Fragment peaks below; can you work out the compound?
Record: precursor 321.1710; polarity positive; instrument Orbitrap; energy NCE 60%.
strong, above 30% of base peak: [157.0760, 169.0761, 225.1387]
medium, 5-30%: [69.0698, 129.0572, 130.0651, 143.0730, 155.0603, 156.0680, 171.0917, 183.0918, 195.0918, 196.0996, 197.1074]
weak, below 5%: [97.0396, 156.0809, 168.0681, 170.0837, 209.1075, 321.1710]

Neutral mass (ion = [M+H]+): 321.1710 - 1.0073 = 320.1637 Da.
Accurate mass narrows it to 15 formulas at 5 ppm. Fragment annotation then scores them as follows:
C19H20N4O 0.0 ppm, 100%
C9H18F2N10O +1.3 ppm, 97%
C12H17FN10 +4.9 ppm, 99%
Equally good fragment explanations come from C19H20N4O and C12H17FN10. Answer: C19H20N4O, with 0.0 ppm error and RDBE 12.
My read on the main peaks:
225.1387 C15H17N2+, loss of C4H4N2O
183.0918 C12H11N2+, loss of C7H10N2O
171.0917 C11H11N2+, loss of C8H10N2O
169.0761 C11H9N2+, loss of C8H12N2O
157.0760 C10H9N2+, loss of C9H12N2O
Annotation: c1ccc2c(N3CCC(COc4cnccn4)CC3)ccnc2c1, C19H20N4O
